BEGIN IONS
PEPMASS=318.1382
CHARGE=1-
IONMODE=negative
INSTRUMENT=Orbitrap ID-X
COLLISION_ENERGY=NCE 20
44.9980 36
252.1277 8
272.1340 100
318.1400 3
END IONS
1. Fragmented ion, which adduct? [M+HCOO]-
2. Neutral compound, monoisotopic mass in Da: 273.1401
3. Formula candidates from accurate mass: C11H17F2N5O (-0.4 ppm), C13H21ClFN3 (-3.0 ppm), C14H16FN5 (+3.7 ppm), C10H21F2NO5 (+4.5 ppm), C8H18F3N5O2 (-4.6 ppm); 6 CHNOPSFCl formulas within 5 ppm
4. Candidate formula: C11H17F2N5O
5. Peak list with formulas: 272.1340 C11H16F2N5O-
6. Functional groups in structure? urea
7. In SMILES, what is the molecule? Cn1nncc1CNC(=O)NC1CCC(F)(F)CC1
